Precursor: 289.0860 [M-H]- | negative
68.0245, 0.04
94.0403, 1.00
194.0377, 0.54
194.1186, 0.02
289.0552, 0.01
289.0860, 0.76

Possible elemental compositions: C14H15ClN4O (-0.6 ppm), C12H20ClN2O2P (-6.3 ppm), C20H12F2 (+8.9 ppm); 45 CHNOPSFCl formulas within 10 ppm
Formula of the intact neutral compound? C14H15ClN4O
Connectivity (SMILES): N(C(=O)C1CC1c1cccc(Cl)c1)C(C)c1nc[nH]n1
Instrument: Bruker timsTOF Pro 2
Collision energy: 20 eV
Collision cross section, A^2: 191.8
